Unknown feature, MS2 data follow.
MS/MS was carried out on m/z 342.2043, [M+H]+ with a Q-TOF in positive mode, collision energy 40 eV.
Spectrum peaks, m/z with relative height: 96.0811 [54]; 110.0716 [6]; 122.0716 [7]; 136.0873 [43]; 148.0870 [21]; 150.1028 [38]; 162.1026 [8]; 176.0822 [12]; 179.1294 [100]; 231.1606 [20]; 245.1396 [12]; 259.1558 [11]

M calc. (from [M+H]+): 342.2043 - 1.0073 = 341.1970 Da
Elemental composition C17H23N7O (+1.8 ppm, RDBE 10), picked from 32 formulas within 10 ppm.
Peak-by-peak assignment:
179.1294 C9H15N4+, loss of C8H9N3O
150.1028 C8H12N3+, loss of C9H12N4O
148.0870 C8H10N3+, loss of C9H14N4O
136.0873 C7H10N3+, loss of C10H14N4O
96.0811 C6H10N+, loss of C11H14N6O
Fragment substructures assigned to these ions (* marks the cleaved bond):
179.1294 *CN1CCCCC1c1n[nH]c(C)n1
150.1028 *CCCCC(*)c1n[nH]c(C)n1
148.0870 *CCCCC(*)c1n[nH]c(C)n1
136.0873 *CCCC(*)c1n[nH]c(C)n1
Pretty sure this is C1CCC(c2n[nH]c(C)n2)N(Cc2cc(-c3cnn(C)c3C)no2)C1 - formula checks out as C17H23N7O.
